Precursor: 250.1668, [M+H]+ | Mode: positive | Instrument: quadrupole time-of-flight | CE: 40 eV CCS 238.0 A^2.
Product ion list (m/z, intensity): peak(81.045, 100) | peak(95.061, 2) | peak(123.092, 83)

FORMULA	C12H19N5O
FRAGMENTS	123.092 C7H11N2+, 81.045 C4H5N2+
RDBE	6
NAME	5-(propan-2-yl)-N-[(1-propyl-1H-pyrazol-4-yl)methyl]-1,3,4-oxadiazol-2-amine
SMILES	CCCn1cc(CNc2nnc(C(C)C)o2)cn1
